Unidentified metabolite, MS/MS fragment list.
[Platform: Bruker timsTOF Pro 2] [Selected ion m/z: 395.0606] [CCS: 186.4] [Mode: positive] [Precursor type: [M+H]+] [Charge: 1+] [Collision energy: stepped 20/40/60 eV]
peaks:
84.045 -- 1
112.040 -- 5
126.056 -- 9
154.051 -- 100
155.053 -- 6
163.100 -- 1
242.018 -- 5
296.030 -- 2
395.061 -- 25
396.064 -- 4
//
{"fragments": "242.018 C10H13BrNO+; 154.051 C7H8NO3+; 126.056 C6H8NO2+; 112.040 C5H6NO2+", "formula": "C17H19BrN2O4", "rdbe": "9", "smiles": "C(=O)(CCN1C(=O)CCC1=O)N1CC(C)(C)Oc2cc(Br)ccc21"}
